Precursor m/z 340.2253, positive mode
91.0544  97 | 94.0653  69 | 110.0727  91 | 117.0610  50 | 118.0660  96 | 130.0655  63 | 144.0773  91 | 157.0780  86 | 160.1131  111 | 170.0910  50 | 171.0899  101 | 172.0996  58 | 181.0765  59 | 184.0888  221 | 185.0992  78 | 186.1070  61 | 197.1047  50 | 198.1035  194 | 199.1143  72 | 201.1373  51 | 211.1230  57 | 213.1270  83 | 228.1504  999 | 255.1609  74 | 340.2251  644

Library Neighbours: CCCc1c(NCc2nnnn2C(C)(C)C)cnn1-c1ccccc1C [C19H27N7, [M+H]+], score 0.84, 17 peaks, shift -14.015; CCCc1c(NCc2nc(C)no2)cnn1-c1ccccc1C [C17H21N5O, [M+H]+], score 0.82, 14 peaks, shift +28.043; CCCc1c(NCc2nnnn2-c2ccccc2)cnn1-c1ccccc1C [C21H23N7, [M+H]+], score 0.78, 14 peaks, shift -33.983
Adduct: [M+H]+
Formula: C18H25N7
Rdbe: 10
Smiles: CCCc1c(NCc2nnnn2C(C)C)cnn1-c1ccccc1C
Instrument: Bruker timsTOF Pro 2
Collision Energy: 20/40/60 eV combined
Ccs: 185.7
